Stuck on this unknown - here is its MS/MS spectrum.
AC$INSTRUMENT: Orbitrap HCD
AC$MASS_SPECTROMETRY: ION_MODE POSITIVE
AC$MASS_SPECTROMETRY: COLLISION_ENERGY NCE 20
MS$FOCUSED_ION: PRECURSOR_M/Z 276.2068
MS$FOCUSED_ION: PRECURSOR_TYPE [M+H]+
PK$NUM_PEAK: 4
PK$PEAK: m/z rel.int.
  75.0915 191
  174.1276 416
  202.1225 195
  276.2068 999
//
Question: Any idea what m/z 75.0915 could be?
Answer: C3H11N2+
Question: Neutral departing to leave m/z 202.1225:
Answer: C3H10N2
Question: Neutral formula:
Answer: C16H25N3O
Question: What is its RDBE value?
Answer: 6
Question: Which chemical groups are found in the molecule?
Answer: amide; secondary amine; benzene ring; piperidine
Question: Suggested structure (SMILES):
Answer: CN(C)N(C)C(=O)C1(Cc2ccccc2)CCCNC1
